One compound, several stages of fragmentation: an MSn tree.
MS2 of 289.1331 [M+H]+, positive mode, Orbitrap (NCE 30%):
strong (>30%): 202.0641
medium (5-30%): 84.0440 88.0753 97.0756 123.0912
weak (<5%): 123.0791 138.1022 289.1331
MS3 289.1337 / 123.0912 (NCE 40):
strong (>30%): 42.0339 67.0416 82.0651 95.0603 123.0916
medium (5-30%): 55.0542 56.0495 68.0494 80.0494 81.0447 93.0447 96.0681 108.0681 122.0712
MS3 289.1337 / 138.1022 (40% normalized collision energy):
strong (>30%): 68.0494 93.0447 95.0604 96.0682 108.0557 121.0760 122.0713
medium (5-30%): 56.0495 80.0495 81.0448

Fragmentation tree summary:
C11H21N4O3S+, minus C4H10N2O3S gives C7H11N2+
C11H21N4O3S+, minus C4H9NO3S gives C7H12N3+
Which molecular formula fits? C11H20N4O3S. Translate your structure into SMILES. C1CN(S(=O)(=O)NC(C)c2cn(C)nc2C)CCO1.
